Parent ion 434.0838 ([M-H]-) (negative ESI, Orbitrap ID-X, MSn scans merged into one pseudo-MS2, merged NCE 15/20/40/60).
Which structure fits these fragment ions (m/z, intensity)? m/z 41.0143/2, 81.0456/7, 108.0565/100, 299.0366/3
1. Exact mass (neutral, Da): 435.0906
2. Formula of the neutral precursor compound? C18H22BrN5O3
3. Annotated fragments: 108.0565 C5H6N3-, 81.0456 C4H5N2-
4. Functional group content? secondary amine, urea, benzene ring, morpholine, aryl bromide
5. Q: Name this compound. Rabusertib
6. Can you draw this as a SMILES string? Cc1cnc(NC(=O)Nc2cc(Br)c(C)cc2OCC2CNCCO2)cn1
